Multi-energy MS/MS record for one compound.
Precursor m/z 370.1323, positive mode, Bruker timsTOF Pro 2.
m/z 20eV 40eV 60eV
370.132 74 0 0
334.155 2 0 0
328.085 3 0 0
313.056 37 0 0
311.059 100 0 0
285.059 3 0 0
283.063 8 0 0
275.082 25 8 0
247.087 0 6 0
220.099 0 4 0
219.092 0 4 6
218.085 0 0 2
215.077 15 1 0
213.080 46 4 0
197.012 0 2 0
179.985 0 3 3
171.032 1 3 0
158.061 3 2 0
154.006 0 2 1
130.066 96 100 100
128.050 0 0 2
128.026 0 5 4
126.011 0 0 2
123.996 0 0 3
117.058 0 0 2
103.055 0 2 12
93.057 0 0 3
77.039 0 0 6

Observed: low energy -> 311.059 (C17H12ClN2O2+) base peak; high energy -> 130.066 (C9H8N+) base peak.
Fragmented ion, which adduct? [M+H]+. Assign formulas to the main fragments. 311.059 C17H12ClN2O2+; 275.082 C17H11N2O2+; 213.080 C10H14ClN2O+; 130.066 C9H8N+. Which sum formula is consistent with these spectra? C20H20ClN3O2. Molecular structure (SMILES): CC(C)NC(=O)c1ccc(Cl)c(NC(=O)Cc2c[nH]c3ccccc23)c1.
